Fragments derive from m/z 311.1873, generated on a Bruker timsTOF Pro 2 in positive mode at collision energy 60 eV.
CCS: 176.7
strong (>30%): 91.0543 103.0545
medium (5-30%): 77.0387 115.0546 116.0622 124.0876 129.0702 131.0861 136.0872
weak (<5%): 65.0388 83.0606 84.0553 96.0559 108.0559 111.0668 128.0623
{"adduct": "[M+H]+", "candidate_formulas": "C18H22N4O (+2.1 ppm), C8H20F2N10O (+3.4 ppm), C16H32Cl2O (-9.7 ppm); 24 CHNOPSFCl formulas within 10 ppm", "formula": "C18H22N4O", "fragments": "131.0861 C10H11+; 116.0622 C9H8+; 103.0545 C8H7+; 91.0543 C7H7+; 77.0387 C6H5+", "diagnostic_ions": "77.0387 = phenyl", "groups": "amide, benzene ring", "smiles": "O=C(NCCc1nncn1C1CC1)C1(c2ccccc2)CCC1", "name": "N-[2-(4-cyclopropyl-4H-1,2,4-triazol-3-yl)ethyl]-1-phenylcyclobutane-1-carboxamide"}
